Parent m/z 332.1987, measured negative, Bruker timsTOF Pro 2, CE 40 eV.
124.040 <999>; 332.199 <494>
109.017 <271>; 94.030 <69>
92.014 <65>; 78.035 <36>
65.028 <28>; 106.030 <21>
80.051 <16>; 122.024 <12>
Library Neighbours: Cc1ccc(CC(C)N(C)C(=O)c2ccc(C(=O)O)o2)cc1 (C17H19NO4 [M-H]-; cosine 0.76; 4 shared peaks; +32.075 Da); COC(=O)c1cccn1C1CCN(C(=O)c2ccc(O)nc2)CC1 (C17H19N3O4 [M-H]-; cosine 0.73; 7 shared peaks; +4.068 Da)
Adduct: [M-H]-
Neutral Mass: 333.2052
Candidate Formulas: C18H27N3O3 (+2.2 ppm), C16H32NO4P (-2.8 ppm), C12H28N7O2P (+5.3 ppm), C18H27F4N (-6.0 ppm), C16H26F3N3O (+9.5 ppm); 18 CHNOPSFCl formulas within 10 ppm
Formula: C18H27N3O3
Precursor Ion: C18H26N3O3-
Rdbe: 7
Groups: ester; amide; methoxy; tertiary amine; piperidine
Name: methyl 5-[(1-cyclohexylpiperidin-4-yl)carbamoyl]-1H-pyrrole-2-carboxylate
Smiles: COC(=O)c1ccc(C(=O)NC2CCN(C3CCCCC3)CC2)[nH]1
